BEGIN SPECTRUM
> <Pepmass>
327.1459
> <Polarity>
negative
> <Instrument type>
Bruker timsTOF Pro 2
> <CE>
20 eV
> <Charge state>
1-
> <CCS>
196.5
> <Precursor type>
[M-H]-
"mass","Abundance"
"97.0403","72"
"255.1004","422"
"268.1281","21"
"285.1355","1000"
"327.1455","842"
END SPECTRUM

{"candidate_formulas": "C14H24ClF3N2O (+0.8 ppm), C17H20N4O3 (-1.1 ppm), C12H29ClN4S2 (+2.9 ppm), C14H29FO3S2 (-3.2 ppm); 44 CHNOPSFCl formulas within 10 ppm", "formula": "C17H20N4O3", "fragments": "285.1355 C15H17N4O2-, 97.0403 C4H5N2O-", "neutral_losses": "C2H2O (ketene) to 285.1355", "smiles": "CC(=O)N1CCc2cc(NC(C)C(=O)Nc3cc(C)on3)ccc21"}
